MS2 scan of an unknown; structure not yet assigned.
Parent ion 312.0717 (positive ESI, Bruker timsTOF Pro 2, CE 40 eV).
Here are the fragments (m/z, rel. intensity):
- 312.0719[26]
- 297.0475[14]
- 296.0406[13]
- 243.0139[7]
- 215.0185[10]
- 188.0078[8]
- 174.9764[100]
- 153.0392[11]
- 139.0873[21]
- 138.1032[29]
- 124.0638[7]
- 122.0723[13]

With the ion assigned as [M+H]+, the free molecule has mass 312.0717 - 1.0073 = 311.0644.
Candidate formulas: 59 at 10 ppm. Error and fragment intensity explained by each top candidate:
C14H12ClF2N3O +2.3 ppm, 100%
C8H14ClN5O6 +3.7 ppm, 100%
C10H13N7OS2 +6.8 ppm, 100%
Fragment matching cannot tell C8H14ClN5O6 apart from C14H12ClF2N3O; the correct formula is C14H12ClF2N3O (+2.3 ppm, RDBE 9).
Going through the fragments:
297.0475 C13H10ClF2N3O+, loss of a methyl radical (CH3)
296.0406 C13H9ClF2N3O+, loss of CH4
174.9764 C7H2ClF2O+, loss of C7H11N3
Assigned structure CC(C)c1ncc(NC(=O)c2cc(F)c(F)cc2Cl)cn1; molecular formula C14H12ClF2N3O.
